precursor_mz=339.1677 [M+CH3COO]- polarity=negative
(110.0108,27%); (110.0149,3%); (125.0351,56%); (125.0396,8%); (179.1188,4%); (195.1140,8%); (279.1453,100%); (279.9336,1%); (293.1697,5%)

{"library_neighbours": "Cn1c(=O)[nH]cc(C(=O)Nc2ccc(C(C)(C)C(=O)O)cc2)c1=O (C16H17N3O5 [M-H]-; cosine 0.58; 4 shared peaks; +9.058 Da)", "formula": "C13H20N4O3", "precursor_ion": "C15H23N4O5-", "groups": "amide, methoxy, secondary amine, piperidine, pyrimidine", "smiles": "C1CCC(CNC(=O)c2c(OC)ncnc2OC)CN1", "instrument": "Bruker timsTOF Pro 2", "collision_energy": "40 eV", "ccs": "188.1"}
